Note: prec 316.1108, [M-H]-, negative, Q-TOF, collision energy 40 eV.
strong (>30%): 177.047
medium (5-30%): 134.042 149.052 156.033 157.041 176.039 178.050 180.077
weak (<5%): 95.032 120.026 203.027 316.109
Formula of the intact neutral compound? C16H16FN3O3
SMILES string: c1cccc(F)c1-c1coc(NC(=O)C2CCCC(=O)N2C)n1
Putative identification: N-[4-(2-fluorophenyl)-1,3-oxazol-2-yl]-1-methyl-6-oxopiperidine-2-carboxamide
